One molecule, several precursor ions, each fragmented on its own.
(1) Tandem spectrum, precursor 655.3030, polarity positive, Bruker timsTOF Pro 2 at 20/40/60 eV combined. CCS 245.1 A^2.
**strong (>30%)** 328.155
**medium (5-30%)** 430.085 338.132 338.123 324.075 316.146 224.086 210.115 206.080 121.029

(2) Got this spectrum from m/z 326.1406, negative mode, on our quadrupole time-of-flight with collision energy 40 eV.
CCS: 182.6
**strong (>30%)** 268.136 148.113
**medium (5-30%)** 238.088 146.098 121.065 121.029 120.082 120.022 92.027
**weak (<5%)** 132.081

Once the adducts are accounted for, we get 327.1479 from 655.3030 as [2M+H]+; 327.1479 from 326.1406 as [M-H]-.
{"formula": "C19H21NO4", "fragments": "from the [2M+H]+ precursor, 328.155 C19H22NO4+, 206.080 C11H12NO3+, 121.029 C7H5O2+", "smiles": "O=C(O)COc1ccc(C(=O)N(CC)c2cc(C)cc(C)c2)cc1"}
